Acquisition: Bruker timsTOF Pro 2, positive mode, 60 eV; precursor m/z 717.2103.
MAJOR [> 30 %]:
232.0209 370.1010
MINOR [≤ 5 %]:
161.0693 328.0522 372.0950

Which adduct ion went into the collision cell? [2M+Na]+
Empirical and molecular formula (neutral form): C17H18FN3O2S
Formula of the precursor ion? C34H36F2N6NaO4S2+
Molecular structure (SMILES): CC(C)n1ccc(=O)nc1SC1CCN(c2ccccc2F)C1=O
